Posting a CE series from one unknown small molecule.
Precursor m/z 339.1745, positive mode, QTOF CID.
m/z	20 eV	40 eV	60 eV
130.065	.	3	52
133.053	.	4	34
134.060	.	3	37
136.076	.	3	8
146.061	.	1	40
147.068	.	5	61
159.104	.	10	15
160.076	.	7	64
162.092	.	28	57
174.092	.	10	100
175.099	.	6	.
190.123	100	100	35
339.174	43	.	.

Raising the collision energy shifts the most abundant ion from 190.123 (C12H16NO+) to 174.092 (C11H12NO+).
Adduct: [M+H]+
Fragments: 190.123 C12H16NO+; 174.092 C11H12NO+; 162.092 C10H12NO+; 160.076 C10H10NO+; 159.104 C11H13N+; 147.068 C9H9NO+; 146.061 C9H8NO+; 134.060 C8H8NO+
Formula: C17H26N2O3S
Smiles: COc1ccccc1N1CCCC(NC2CCCS(=O)(=O)C2)C1
